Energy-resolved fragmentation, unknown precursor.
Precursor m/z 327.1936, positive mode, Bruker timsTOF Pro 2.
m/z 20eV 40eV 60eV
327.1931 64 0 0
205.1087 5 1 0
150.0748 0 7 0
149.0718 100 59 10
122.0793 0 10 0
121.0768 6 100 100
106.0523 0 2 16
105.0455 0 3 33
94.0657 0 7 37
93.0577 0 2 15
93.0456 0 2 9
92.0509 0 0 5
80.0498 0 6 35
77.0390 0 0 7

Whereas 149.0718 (C8H9N2O+) is the most intense fragment under gentle conditions, 121.0768 (C7H9N2+) prevails under harsh ones.
adduct: [M+H]+
fragments: 149.0718 C8H9N2O+; 121.0768 C7H9N2+; 106.0523 C6H6N2+; 105.0455 C6H5N2+; 94.0657 C6H8N+; 93.0577 C6H7N+; 80.0498 C5H6N+
formula: C17H22N6O
smiles: N1(C(=O)c2cnn(C)c2C2CC2)CCCN(c2cccnn2)CC1
